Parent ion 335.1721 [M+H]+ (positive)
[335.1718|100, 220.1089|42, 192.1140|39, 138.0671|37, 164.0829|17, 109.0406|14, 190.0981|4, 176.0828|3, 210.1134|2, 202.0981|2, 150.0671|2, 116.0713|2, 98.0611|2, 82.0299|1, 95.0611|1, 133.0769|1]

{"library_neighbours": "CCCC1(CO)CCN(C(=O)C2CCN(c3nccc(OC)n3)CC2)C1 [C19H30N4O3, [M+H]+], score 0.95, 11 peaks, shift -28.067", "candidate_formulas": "C16H22N4O4 (+2.1 ppm), C13H26ClF3N2O2 (+4.0 ppm), C12H26F3N2O3P (+4.5 ppm); 33 CHNOPSFCl formulas within 10 ppm", "formula": "C16H22N4O4", "smiles": "COc1ccnc(N2CCC(C(=O)N3CCC(C(=O)O)C3)CC2)n1", "name": "1-[1-(4-methoxypyrimidin-2-yl)piperidine-4-carbonyl]pyrrolidine-3-carboxylic acid", "instrument": "Bruker timsTOF Pro 2", "collision_energy": "stepped 20/40/60 eV", "ccs": "173.9"}
